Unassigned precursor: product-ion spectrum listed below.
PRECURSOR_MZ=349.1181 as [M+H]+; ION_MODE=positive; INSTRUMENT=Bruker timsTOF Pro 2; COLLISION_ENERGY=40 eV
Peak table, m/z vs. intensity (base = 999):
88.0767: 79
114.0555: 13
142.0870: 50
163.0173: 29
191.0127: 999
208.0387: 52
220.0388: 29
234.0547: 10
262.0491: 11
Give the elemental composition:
C15H16F4N2O3
Proposed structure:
O=C(NCCC(=O)N1CCOCC1)c1ccc(F)c(C(F)(F)F)c1
So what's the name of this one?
4-fluoro-N-[3-(morpholin-4-yl)-3-oxopropyl]-3-(trifluoromethyl)benzamide
